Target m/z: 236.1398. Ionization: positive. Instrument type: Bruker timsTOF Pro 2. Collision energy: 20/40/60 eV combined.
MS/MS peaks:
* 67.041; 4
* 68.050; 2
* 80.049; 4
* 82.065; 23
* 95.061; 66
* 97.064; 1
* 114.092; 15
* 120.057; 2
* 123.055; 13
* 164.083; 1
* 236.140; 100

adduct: [M+H-CH3OH]+
precursor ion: C12H18N3O2+
formula: C13H21N3O3
groups: amide; methoxy; pyrrolidine; pyrazole
smiles: COCC1CC(OC)CN1C(=O)Cc1ccn(C)n1
